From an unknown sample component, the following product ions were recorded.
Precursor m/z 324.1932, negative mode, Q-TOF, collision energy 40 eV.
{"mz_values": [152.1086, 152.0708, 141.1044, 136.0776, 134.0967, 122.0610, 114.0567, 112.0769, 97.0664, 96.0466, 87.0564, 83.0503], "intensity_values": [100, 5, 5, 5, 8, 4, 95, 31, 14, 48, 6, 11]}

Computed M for [M-H]-: 324.1932 + 1.0073 = 325.2005
Tolerance 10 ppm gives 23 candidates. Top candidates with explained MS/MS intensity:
C16H27N3O4 +1.0 ppm, 100%
C10H28N7O3P +4.2 ppm, 95%
C12H23N9O2 +9.2 ppm, 100%
Candidates C16H27N3O4 and C12H23N9O2 explain the spectrum equally; C16H27N3O4 is correct (+1.0 ppm, RDBE 5).
Can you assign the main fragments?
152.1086 C9H14NO-, loss of C7H12N2O3
134.0967 C9H12N-, loss of C7H14N2O4
114.0567 C5H8NO2-, loss of C11H18N2O2
112.0769 C6H10NO-, loss of C10H16N2O3
97.0664 C6H9O-, loss of C10H17N3O3
96.0466 C5H6NO-, loss of C11H20N2O3
83.0503 C5H7O-, loss of C11H19N3O3
Portions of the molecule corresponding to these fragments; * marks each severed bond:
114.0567 *N(CC(=O)O)C1CC1
Identification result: 2-{N-cyclopropyl-1-[1-(diethylcarbamoyl)piperidin-3-yl]formamido}acetic acid (C16H27N3O4) with SMILES CCN(CC)C(=O)N1CCCC(C(=O)N(CC(=O)O)C2CC2)C1.
